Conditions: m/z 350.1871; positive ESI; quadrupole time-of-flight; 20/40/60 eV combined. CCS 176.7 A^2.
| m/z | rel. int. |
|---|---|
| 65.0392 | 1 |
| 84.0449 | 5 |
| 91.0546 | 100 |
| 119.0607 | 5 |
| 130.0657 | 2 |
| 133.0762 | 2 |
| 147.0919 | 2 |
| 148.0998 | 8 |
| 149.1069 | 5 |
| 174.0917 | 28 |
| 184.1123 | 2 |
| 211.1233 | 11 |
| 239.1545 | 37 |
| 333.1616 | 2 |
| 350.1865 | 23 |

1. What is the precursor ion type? [M+H]+
2. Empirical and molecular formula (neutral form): C21H23N3O2
3. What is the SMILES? C(=O)(C1CCC(=O)N1)N1CCCN(Cc2ccccc2)c2ccccc21
4. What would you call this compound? (5R)-5-(5-benzyl-2,3,4,5-tetrahydro-1H-1,5-benzodiazepine-1-carbonyl)pyrrolidin-2-one
